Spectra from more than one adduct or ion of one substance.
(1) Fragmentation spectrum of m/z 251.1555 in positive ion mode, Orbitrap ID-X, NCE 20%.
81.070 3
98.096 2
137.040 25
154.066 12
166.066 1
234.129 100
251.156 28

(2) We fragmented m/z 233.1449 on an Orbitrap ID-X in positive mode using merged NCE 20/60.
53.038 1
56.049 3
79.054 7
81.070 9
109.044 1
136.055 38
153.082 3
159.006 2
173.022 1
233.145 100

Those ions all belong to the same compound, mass 250.1482 from 251.1555 as [M+H]+, 250.1482 from 233.1449 as [M+H-H2O]+.
Formula: C14H19FN2O. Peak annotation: from the [M+H-H2O]+ precursor, 136.055 C8H7FN+; 81.070 C6H9+; 79.054 C6H7+. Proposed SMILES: Cc1cc(F)cc(C(=O)NC2CCCC2CN)c1.
